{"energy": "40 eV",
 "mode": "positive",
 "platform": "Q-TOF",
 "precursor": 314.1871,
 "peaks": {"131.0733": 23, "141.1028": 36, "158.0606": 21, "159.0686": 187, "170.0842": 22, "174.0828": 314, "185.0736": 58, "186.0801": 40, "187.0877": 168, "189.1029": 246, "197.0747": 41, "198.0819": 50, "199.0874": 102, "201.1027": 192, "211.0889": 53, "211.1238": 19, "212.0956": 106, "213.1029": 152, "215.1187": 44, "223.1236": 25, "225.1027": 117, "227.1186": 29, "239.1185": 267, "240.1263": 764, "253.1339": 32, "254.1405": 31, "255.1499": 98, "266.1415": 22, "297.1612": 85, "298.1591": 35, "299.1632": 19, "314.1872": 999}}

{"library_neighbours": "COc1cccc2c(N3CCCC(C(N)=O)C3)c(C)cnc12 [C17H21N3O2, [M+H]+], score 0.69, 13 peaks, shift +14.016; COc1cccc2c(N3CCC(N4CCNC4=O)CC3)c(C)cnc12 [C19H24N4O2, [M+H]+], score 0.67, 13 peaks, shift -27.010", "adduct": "[M+H]+", "formula": "C18H23N3O2", "smiles": "COc1cccc2c(N3CCCC(CC(N)=O)C3)c(C)cnc12"}
